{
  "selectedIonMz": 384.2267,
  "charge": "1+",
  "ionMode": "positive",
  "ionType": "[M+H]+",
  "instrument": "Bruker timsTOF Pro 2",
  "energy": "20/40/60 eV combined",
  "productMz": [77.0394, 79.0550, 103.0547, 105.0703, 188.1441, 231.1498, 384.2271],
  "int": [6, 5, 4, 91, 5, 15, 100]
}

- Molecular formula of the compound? C20H28F3N3O
- Can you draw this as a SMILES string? Cc1ccccc1CN1CCC(NC(=O)N2CCCC(C(F)(F)F)C2)CC1
- Compound: N-{1-[(2-methylphenyl)methyl]piperidin-4-yl}-3-(trifluoromethyl)piperidine-1-carboxamide
